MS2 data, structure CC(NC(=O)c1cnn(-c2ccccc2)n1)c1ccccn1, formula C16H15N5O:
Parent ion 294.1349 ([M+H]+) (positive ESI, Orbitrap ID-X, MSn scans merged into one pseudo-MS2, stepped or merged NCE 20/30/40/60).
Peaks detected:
mz,intensity,formula
51.0229,170,
53.0385,26,
65.0385,32,
78.0337,220,C5H4N+
89.0385,36,C7H5+
95.0491,32,
96.0443,346,
106.0650,999,C7H8N+
117.0447,47,C7H5N2+
172.0505,138,C9H6N3O+
294.1353,173,C16H16N5O+
